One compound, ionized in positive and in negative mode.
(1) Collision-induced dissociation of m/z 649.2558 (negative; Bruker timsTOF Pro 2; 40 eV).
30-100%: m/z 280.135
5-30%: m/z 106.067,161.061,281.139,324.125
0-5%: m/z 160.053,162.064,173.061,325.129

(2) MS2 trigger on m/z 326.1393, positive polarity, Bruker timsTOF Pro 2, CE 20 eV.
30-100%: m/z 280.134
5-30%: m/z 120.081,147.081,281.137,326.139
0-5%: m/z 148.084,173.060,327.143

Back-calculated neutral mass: 325.1315 from 649.2558 as [2M-H]-, 325.1320 from 326.1393 as [M+H]+.
Which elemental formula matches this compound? C19H19NO4. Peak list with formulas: from the [2M-H]- precursor, 324.125 C19H18NO4-; 280.135 C18H18NO2-; 161.061 C10H9O2-; 106.067 C7H8N-. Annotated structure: Cc1cc2c(cc1C)C(C(=O)Nc1cccc(CC(=O)O)c1)CO2.
